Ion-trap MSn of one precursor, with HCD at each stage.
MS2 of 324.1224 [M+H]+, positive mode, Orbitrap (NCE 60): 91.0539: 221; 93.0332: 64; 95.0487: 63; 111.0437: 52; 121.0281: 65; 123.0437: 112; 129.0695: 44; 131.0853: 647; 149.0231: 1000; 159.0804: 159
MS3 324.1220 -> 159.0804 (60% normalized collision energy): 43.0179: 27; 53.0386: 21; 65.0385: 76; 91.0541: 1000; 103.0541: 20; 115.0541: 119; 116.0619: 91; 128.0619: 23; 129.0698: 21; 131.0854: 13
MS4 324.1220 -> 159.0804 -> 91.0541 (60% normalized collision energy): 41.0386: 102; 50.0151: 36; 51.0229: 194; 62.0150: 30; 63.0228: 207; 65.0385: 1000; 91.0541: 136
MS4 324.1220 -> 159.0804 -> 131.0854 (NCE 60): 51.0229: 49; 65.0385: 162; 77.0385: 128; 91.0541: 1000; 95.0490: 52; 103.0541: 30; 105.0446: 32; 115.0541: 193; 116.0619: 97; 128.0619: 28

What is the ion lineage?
C19H18NO4+ -(C8H7NO3)-> C11H11O+ -(C4H4O)-> C7H7+
C19H18NO4+ -(C8H7NO3)-> C11H11O+ -(CO)-> C10H11+
formula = C19H17NO4
smiles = C(c1cc2ccccc2o1)C(C)NC(=O)c1ccc2c(c1)OCO2
